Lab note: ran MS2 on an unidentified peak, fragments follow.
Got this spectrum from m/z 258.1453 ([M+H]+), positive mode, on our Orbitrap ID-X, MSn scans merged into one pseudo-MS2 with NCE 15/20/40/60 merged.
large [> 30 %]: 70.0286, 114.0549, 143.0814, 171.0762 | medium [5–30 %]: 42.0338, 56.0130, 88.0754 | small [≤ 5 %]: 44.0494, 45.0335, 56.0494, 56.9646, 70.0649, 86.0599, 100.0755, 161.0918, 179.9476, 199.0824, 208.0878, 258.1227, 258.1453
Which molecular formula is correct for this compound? C11H19N3O4. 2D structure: O=C(CNC(=O)N1CCOCC1)N1CCOCC1.
